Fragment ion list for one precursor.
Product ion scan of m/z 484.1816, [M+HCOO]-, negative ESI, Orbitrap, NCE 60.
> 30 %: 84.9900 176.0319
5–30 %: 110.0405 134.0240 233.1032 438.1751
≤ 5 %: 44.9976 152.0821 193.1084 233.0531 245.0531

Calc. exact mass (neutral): 439.1831. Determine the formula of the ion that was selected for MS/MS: C21H25F3N5O5-. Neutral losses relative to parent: CH2O2 (formic acid from the adduct) to 438.1751. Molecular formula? C20H24F3N5O3. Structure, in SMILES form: Cn1nc(C2CCN(CC(=O)Nc3ccc(OC(F)(F)F)cc3)CC2)n(C2CC2)c1=O.
